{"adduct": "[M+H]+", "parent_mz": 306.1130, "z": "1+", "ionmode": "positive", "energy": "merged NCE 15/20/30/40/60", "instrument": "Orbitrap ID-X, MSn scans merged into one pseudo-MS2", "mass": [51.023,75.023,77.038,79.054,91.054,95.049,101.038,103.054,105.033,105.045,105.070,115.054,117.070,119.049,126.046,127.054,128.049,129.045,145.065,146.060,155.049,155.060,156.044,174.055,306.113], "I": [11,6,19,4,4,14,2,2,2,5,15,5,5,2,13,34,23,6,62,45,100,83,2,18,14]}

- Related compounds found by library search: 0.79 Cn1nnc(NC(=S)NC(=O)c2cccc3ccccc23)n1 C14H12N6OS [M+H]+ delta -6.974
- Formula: C19H15NO3
- Product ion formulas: 155.049 C11H7O+; 145.065 C10H9O+; 127.054 C10H7+; 95.049 C6H7O+; 77.038 C6H5+
- Notable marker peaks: 105.033 = benzoyl, 77.038 = phenyl
- What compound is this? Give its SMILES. CC(=O)Nc1ccc(OC(=O)c2cccc3ccccc23)cc1
- Compound: 4-(acetylamino)phenyl 1-naphthoate
